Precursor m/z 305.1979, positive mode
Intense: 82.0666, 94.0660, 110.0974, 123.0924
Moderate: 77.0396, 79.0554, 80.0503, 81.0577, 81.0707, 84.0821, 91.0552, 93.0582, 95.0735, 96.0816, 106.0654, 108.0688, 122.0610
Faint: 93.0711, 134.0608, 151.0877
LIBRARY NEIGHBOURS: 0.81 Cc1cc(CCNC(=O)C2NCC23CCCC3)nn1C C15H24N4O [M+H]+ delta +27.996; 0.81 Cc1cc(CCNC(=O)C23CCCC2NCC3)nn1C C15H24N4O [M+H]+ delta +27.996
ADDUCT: [M+H]+
CANDIDATE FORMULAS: C13H25FN4O3 (-1.5 ppm), C16H24N4O2 (+2.3 ppm), C16H32OS2 (+3.8 ppm), C11H25ClN8 (+5.1 ppm), C13H28N4O2S (-8.8 ppm); 12 CHNOPSFCl formulas within 10 ppm
FORMULA: C16H24N4O2
FRAGMENTS: 123.0924 C7H11N2+, 110.0974 C7H12N+, 95.0735 C6H9N+, 94.0660 C6H8N+, 82.0666 C5H8N+
RDBE: 7
GROUPS: amide, secondary amine, piperidine, pyrrolidine
SMILES: O=C(NC1CCNC12CCC2)c1cnc(C2CCNCC2)o1
INSTRUMENT: Bruker timsTOF Pro 2
COLLISION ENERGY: 60 eV
CCS: 183.5
